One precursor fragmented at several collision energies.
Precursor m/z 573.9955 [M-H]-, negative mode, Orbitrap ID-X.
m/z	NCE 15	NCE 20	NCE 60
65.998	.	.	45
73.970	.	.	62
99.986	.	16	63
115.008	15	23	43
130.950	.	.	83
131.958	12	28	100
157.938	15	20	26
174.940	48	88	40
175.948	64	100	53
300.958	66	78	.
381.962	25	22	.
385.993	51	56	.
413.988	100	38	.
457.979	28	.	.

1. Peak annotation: 457.979 C15H12N3O8S3-; 175.948 C4H2NO3S2-; 157.938 C4NO2S2-; 131.958 C3H2NOS2-; 130.950 C3HNOS2-; 115.008 C2H3N4S-; 99.986 C3H2NOS-; 65.998 C3NO-
2. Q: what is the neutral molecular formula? C17H17N7O8S4
3. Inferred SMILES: COC1(NC(=O)C2SC(=C(C(N)=O)C(=O)O)S2)C(=O)N2C(C(=O)O)=C(CSc3nnnn3C)CSC21
4. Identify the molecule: cefotetan
